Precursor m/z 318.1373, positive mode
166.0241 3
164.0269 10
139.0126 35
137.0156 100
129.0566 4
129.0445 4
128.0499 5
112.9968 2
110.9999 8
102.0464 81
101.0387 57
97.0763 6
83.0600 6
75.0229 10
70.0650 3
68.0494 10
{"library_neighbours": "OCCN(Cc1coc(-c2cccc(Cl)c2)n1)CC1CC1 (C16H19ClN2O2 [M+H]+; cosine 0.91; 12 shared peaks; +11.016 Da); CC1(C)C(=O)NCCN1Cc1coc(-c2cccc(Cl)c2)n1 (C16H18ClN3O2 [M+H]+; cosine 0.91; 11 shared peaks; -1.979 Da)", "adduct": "[M+H]+", "neutral_mass": "317.1295", "candidate_formulas": "C17H20ClN3O (+1.7 ppm), C14H21ClFN3O2 (-1.9 ppm), C9H24ClN5O3S (+3.7 ppm), C10H17ClFN9 (+6.5 ppm), C10H25ClN3O4P (+9.2 ppm); 42 CHNOPSFCl formulas within 10 ppm", "formula": "C17H20ClN3O", "fragments": "164.0269 C9H7ClN+, 129.0566 C9H7N+, 128.0499 C9H6N+, 110.9999 C6H4Cl+, 97.0763 C5H9N2+, 83.0600 C4H7N2+, 75.0229 C6H3+, 68.0494 C4H6N+", "diagnostic_ions": "70.0650 = pyrrolinium (proline/pyrrolidine immonium)", "smiles": "Clc1cccc(-c2nc(CN(C3CC3)C3CCNC3)co2)c1", "instrument": "Bruker timsTOF Pro 2", "collision_energy": "60 eV", "ccs": "175.3"}
